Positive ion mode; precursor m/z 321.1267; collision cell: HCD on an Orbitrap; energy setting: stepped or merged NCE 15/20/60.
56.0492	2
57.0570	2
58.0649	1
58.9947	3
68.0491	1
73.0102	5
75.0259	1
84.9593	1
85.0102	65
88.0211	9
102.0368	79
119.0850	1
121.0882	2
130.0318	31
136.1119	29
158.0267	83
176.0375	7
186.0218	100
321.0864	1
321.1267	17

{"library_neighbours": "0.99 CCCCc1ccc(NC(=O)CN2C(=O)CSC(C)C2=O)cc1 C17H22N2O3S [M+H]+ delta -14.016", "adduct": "[M+H]+", "candidate_formulas": "C16H20N2O3S (-0.1 ppm), C14H14F2N6O (-0.9 ppm), C13H18F2N2O5 (+3.3 ppm), C9H23ClFN4O3P (+4.3 ppm); 29 CHNOPSFCl formulas within 5 ppm", "formula": "C16H20N2O3S", "smiles": "Cc1cc(C)c(NC(=O)CN2C(=O)CSC(C)C2=O)c(C)c1"}
